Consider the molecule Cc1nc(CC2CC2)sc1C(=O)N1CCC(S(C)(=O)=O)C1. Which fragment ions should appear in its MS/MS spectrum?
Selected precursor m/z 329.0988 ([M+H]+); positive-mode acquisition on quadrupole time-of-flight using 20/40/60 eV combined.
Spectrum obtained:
> 30 %: 180.0482 [C9H10NOS+] 209.0748 [C10H13N2OS+] 329.0994 [C14H21N2O3S2+]
5–30 %: 99.0269 112.0221 [C5H6NS+] 139.0092 [C6H5NOS+] 140.0172 [C6H6NOS+] 152.0534 [C8H10NS+] 153.0610 [C8H11NS+] 249.1061 [C13H17N2OS+]
≤ 5 %: 70.9952 [C3H3S+] 82.0654 [C5H8N+] 167.0277 [C7H7N2OS+] 182.0490 211.0729 287.0517 [C11H15N2O3S2+]
